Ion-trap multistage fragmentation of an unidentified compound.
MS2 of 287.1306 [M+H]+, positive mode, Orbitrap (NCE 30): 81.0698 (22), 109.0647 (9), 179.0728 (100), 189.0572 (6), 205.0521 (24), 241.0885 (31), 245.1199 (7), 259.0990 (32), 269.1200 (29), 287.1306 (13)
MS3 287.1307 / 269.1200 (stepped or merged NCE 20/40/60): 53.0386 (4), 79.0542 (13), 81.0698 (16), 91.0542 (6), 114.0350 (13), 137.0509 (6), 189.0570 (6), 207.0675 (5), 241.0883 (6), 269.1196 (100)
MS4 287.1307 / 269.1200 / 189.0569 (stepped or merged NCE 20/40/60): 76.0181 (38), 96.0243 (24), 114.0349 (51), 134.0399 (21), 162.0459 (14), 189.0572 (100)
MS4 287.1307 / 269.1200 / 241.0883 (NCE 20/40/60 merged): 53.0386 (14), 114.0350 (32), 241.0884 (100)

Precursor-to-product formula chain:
C15H16FN4O+, minus H2O gives C15H14FN4+, minus C6H8 gives C9H6FN4+
C15H16FN4O+, minus H2O gives C15H14FN4+, minus C2H4 gives C13H10FN4+
Formula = C15H15FN4O
Smiles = O=C(Nc1ccn(-c2ncccc2F)n1)C1CC12CCC2
Name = N-[1-(3-fluoropyridin-2-yl)-1H-pyrazol-3-yl]spiro[2.3]hexane-1-carboxamide
